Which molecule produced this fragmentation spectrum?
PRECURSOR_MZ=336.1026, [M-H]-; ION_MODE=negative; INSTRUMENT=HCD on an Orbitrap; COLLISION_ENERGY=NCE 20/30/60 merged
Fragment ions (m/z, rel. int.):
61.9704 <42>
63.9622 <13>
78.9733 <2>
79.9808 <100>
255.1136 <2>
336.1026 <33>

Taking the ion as [M-H]-, the neutral mass is 336.1026 + 1.0073 = 337.1099 Da.
Mass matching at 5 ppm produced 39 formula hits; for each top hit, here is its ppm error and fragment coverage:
C15H19N3O4S +0.7 ppm, 100%
C10H22F3N3O2S2 -2.0 ppm, 100%
C10H20ClN7O2S +3.3 ppm, 100%
Equal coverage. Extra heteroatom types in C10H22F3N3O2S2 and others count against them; C15H19N3O4S stands (+0.7 ppm, RDBE 8).
Fragment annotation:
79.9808 H2NO2S-, loss of C15H16N2O2
63.9622 O2S-, loss of C15H18N3O2
61.9704 NOS-, loss of C15H18N2O3
Solution: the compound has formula C15H19N3O4S and SMILES C1CC(S(N)(=O)=O)CN1C(=O)c1ccc(C(=O)NC2CC2)cc1.
